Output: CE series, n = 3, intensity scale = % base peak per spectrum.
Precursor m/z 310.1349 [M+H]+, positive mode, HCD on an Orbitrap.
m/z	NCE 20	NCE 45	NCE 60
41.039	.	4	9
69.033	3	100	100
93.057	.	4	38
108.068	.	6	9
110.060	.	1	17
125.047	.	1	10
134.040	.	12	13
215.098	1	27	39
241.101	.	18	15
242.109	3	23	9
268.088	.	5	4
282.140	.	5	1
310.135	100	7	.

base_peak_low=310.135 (C18H17FN3O+); base_peak_high=69.033 (C4H5O+)
{"fragments": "242.109 C14H13FN3+; 69.033 C4H5O+", "formula": "C18H16FN3O", "class": "Azoles / Imidazoles", "smiles": "Cc1ccn2c(NC(=O)C3CC3)c(-c3ccc(F)cc3)nc2c1"}
